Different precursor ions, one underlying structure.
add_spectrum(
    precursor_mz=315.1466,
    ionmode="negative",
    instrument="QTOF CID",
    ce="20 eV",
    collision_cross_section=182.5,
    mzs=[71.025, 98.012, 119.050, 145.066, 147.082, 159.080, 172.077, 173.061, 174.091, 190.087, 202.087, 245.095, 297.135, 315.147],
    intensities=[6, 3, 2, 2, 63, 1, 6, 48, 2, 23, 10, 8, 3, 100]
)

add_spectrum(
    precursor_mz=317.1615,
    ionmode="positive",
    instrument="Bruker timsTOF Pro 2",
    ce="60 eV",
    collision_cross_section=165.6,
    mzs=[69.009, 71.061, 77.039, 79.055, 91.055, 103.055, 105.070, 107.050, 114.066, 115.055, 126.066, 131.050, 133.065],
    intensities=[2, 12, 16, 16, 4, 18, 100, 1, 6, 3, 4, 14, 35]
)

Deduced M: 316.1539 from 315.1466 as [M-H]-; 316.1542 from 317.1615 as [M+H]+.
- Neutral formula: C16H20N4O3
- Main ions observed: from the [M+H]+ precursor, 133.065 C9H9O+; 105.070 C8H9+; 103.055 C8H7+; 79.055 C6H7+; 77.039 C6H5+
- Identify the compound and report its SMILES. CN(C)c1noc(CNC(=O)CC2CCOc3ccccc32)n1
